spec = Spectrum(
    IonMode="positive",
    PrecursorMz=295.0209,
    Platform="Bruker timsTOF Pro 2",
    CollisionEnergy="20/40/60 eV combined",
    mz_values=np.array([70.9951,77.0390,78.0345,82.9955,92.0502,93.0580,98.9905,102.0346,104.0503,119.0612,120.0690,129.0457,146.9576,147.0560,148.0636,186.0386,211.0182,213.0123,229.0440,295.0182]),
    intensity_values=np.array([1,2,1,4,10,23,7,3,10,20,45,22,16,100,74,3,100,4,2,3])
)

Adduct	[M+H]+
Neutral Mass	294.0133
Precursor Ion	C12H11N2O3S2+
Fragments	211.0182 C8H7N2O3S+; 148.0636 C8H8N2O+; 147.0560 C8H7N2O+; 146.9576 C4H3O2S2+; 129.0457 C8H5N2+; 120.0690 C7H8N2+; 119.0612 C7H7N2+; 93.0580 C6H7N+
Formula	C12H10N2O3S2
Smiles	O=C1NCc2cccc(NS(=O)(=O)c3cccs3)c21
